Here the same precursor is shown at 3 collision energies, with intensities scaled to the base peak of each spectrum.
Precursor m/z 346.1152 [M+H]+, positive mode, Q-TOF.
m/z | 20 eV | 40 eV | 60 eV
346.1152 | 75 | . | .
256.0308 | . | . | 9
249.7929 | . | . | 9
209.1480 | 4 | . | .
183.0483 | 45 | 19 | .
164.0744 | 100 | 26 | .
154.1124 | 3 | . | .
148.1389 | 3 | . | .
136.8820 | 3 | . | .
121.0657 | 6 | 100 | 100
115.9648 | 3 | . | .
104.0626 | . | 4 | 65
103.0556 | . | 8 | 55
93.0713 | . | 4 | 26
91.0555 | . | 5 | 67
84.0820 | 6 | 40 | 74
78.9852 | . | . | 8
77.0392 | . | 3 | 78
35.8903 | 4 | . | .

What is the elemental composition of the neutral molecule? C15H23NO4S2. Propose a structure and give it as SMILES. CC(c1ccc(S(C)(=O)=O)cc1)N1CCCC(S(C)(=O)=O)C1.
